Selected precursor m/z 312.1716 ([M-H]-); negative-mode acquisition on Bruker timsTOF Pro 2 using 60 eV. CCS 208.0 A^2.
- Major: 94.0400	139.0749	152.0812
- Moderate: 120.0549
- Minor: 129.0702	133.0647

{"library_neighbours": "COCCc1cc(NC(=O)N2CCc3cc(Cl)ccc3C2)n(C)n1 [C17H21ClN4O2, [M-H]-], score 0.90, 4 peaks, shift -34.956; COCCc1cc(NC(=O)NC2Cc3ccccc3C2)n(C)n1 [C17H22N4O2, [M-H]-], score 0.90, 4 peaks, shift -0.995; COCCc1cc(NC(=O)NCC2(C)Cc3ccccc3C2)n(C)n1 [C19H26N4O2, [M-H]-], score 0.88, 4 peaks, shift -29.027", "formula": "C18H23N3O2", "precursor_ion": "C18H22N3O2-", "groups": "amide, methoxy, benzene ring, pyrazole", "smiles": "COCCc1cc(NC(=O)CC2CC2c2ccccc2)n(C)n1", "name": "N-[3-(2-methoxyethyl)-1-methyl-1H-pyrazol-5-yl]-2-[(1S,2R)-2-phenylcyclopropyl]acetamide"}
